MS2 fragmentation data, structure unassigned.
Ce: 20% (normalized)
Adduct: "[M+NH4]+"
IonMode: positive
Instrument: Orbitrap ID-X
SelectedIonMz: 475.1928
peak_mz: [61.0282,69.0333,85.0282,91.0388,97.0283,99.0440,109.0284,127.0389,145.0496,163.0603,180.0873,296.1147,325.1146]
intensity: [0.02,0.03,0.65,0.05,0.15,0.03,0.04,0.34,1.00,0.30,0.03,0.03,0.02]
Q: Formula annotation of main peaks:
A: 145.0496 C6H9O4+; 127.0389 C6H7O3+; 85.0282 C4H5O2+
Q: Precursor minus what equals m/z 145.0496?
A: C14H22N2O7
Q: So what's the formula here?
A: C20H27NO11
Q: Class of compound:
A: Organooxygen compounds / Carbohydrates and carbohydrate conjugates
Q: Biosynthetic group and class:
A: Amino acids and Peptides / Amino acid glycosides
Q: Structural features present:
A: alcohol, nitrile, glycoside, benzene ring
Q: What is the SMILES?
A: N#CC(OC1OC(COC2OC(CO)C(O)C(O)C2O)C(O)C(O)C1O)c1ccccc1
Q: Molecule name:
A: amygdalin
